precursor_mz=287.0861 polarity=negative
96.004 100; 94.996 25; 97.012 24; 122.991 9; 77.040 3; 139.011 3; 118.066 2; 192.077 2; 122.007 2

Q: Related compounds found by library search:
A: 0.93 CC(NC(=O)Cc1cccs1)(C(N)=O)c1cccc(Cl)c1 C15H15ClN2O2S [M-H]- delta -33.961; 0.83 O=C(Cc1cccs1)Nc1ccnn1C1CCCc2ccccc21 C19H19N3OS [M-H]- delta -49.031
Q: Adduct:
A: [M-H]-
Q: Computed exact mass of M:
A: 288.0932
Q: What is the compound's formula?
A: C15H16N2O2S
Q: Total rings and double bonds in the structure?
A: 9
Q: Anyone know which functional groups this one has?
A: amide; benzene ring; thiophene
Q: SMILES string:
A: CC(NC(=O)Cc1cccs1)(C(N)=O)c1ccccc1
Q: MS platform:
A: Bruker timsTOF Pro 2
Q: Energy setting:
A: 60 eV
Q: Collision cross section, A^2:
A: 167.0
